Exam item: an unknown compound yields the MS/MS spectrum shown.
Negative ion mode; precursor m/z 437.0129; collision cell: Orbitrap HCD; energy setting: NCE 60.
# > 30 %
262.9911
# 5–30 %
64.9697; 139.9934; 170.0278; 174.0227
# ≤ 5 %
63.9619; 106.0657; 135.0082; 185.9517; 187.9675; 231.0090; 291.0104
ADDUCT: [M-H]-
FORMULA: C19H16Cl2N2O4S
SMILES: CN(Cc1ccco1)S(=O)(=O)c1ccc(C(=O)Nc2cc(Cl)ccc2Cl)cc1
